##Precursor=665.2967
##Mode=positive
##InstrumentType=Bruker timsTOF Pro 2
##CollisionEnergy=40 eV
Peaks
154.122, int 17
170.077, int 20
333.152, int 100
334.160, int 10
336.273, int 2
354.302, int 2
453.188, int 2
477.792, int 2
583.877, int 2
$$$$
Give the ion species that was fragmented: [2M+H]+
Neutral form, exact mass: 332.1460
Neutral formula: C14H19F3N4O2
Total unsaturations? 6
Compound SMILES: O=C(NC1CCc2[nH]ncc2C1)N1CCC(O)(C(F)(F)F)CC1
